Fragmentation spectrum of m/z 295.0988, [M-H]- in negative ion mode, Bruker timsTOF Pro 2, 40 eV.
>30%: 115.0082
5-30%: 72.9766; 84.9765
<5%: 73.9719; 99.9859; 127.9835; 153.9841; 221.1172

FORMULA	C11H16N6O2S
NAME	N-(3-tert-butyl-1,2-oxazol-5-yl)-2-[(1-methyl-1H-1,2,3,4-tetrazol-5-yl)sulfanyl]acetamide
SMILES	Cn1nnnc1SCC(=O)Nc1cc(C(C)(C)C)no1
